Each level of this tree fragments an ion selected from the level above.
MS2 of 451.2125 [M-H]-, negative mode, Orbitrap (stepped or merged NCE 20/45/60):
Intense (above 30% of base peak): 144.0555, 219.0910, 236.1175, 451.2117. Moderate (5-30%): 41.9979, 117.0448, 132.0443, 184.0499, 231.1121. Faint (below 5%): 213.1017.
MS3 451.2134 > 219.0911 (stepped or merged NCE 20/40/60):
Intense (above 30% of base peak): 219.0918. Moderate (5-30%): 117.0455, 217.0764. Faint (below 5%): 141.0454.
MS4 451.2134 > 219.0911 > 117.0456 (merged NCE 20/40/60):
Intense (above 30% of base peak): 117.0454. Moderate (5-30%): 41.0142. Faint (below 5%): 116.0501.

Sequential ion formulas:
C28H27N4O2- -(C13H16N2O2)-> C15H11N2- -(C8H6)-> C7H5N2-
FORMULA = C28H28N4O2
SMILES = CC(C)C(C(=O)NC(Cc1ccccc1)c1nc2ccccc2[nH]1)N1Cc2ccccc2C1=O
